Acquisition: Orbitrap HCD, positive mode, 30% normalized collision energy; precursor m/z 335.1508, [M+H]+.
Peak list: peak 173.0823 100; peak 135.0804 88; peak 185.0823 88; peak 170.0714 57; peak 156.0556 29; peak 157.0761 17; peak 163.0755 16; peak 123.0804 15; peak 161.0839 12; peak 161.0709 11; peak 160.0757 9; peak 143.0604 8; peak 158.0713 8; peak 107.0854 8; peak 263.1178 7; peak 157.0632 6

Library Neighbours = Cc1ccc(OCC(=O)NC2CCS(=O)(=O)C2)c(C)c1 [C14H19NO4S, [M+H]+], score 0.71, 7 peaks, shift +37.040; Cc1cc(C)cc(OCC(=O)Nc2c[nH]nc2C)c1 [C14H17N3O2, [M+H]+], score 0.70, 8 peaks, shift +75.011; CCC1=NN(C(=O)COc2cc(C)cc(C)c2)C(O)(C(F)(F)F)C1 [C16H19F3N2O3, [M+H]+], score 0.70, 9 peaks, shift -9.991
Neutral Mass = 334.1430
Formula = C19H18N4O2
Smiles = Cc1cc(C)cc(OCC(=O)NN=Cc2cnc3ccccc3n2)c1
